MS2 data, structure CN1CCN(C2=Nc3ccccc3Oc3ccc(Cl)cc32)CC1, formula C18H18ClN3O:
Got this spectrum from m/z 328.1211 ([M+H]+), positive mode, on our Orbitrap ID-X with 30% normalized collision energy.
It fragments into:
84.0805:23[C5H10N+] 271.0637:100[C15H12ClN2O+] 297.0797:6[C17H14ClN2O+] 328.1216:18[C18H19ClN3O+]
